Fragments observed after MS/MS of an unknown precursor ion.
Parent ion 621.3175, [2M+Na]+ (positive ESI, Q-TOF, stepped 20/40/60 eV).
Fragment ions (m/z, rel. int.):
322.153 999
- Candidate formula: C17H21N3O2
- Best-matching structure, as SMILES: N(C(=O)CCNC(=O)C(C)(C)C)c1cccc2cccnc12
